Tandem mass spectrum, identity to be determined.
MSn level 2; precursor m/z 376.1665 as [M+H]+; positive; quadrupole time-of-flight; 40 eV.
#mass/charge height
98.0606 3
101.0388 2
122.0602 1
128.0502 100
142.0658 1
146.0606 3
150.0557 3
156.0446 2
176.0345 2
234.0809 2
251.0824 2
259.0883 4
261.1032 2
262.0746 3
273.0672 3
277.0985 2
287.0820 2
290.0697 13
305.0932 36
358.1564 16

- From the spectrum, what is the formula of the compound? C22H21N3O3
- Give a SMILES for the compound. COc1ccc(C(=O)N2CCCC2)cc1NC(=O)c1ccc2ccccc2n1
